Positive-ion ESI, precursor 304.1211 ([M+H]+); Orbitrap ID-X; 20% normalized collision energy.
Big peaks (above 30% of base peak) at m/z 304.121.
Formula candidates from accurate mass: C11H23F2NO2S2 (0.0 ppm), C16H18ClN3O (-0.1 ppm), C15H18N3O2P (+0.5 ppm), C13H21NO5S (-0.7 ppm), C9H17F4N5S (-0.8 ppm); 15 CHNOPSFCl formulas within 5 ppm. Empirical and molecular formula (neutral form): C16H18ClN3O.
